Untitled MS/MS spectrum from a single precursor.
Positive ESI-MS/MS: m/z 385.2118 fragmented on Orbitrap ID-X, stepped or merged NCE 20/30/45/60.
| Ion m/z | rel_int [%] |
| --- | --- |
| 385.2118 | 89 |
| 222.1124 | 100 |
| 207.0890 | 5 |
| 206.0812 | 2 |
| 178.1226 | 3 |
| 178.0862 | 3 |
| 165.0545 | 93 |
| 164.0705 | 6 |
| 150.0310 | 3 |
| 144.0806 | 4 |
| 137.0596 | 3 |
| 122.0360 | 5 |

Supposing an [M+H]+ ion, M works out to 385.2118 - 1.0073 = 384.2045 Da.
Note: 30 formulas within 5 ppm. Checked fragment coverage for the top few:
C22H28N2O4 -1.0 ppm, 100%
C16H29N6O3P +1.7 ppm, 100%
C15H25FN8O3 +3.0 ppm, 100%
C19H29FN2O5 -4.0 ppm, 100%
Result: C22H28N2O4 (-1.0 ppm, RDBE 10). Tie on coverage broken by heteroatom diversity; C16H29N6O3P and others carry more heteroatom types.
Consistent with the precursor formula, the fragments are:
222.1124 C12H16NO3+, loss of C10H13NO
207.0890 C11H13NO3+, loss of C11H16NO
165.0545 C9H9O3+, loss of C13H20N2O
164.0705 C9H10NO2+, loss of C13H19NO2
144.0806 C10H10N+, loss of C12H19NO4
122.0360 C7H6O2+, loss of C15H23N2O2
Substructures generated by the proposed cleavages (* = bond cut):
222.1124 *CCCNC(=O)c1cccc(OC)c1OC
207.0890 *CCNC(=O)c1cccc(OC)c1OC
165.0545 *C(=O)c1cccc(OC)c1OC
What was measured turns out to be COc1cccc(C(=O)NCCCN2CCOC(c3ccccc3)C2)c1OC, i.e. C22H28N2O4.
A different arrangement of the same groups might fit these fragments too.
